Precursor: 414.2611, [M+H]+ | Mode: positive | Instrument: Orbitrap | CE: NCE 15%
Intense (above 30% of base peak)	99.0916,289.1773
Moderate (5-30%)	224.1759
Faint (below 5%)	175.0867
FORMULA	C21H31N7O2
SMILES	CCOc1ccc(-n2nnnc2CN2CCN(C(=O)NC3CCCCC3)CC2)cc1
